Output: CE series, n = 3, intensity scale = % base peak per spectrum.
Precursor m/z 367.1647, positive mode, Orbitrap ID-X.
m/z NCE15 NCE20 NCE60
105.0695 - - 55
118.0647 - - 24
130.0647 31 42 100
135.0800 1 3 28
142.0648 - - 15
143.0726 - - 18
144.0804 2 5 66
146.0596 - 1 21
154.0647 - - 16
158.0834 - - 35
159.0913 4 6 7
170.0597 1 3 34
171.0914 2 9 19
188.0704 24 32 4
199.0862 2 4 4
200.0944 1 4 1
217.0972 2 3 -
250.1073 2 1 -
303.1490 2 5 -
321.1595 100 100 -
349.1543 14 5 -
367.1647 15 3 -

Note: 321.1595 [C20H21N2O2+] is the top peak at low CE, replaced by 130.0647 [C9H8N+] once the energy is high.
Question: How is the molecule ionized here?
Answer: [M+H]+
Question: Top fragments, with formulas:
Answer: 349.1543 C21H21N2O3+, 321.1595 C20H21N2O2+, 188.0704 C11H10NO2+, 171.0914 C11H11N2+, 170.0597 C11H8NO+, 158.0834 C10H10N2+, 154.0647 C11H8N+, 146.0596 C9H8NO+
Question: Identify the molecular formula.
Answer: C21H22N2O4
Question: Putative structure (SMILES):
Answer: Cc1ccc(C)c(OCC(=O)NC(Cc2c[nH]c3ccccc23)C(=O)O)c1
